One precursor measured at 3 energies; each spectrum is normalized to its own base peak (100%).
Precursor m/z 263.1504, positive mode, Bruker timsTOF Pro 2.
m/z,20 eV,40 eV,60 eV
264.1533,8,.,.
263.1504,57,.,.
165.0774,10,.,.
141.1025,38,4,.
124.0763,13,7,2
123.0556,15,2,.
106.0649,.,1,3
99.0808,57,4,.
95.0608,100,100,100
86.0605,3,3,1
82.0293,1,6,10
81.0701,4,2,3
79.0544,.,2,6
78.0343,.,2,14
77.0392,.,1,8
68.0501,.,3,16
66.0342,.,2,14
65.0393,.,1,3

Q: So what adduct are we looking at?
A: [M+H]+
Q: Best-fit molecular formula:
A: C13H18N4O2
Q: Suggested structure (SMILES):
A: Cc1ccn(Cc2nc(C(C)C3CCCO3)no2)n1
